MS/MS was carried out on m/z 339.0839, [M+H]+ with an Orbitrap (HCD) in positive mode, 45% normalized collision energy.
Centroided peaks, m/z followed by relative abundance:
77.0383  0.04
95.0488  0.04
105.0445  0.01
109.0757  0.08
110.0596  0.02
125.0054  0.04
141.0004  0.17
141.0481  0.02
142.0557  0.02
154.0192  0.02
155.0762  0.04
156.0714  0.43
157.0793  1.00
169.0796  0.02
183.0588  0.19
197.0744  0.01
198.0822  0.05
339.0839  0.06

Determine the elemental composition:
C15H18N2O3S2
In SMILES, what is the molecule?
CC(C)(C)c1csc(NC(=O)CS(=O)(=O)c2ccccc2)n1
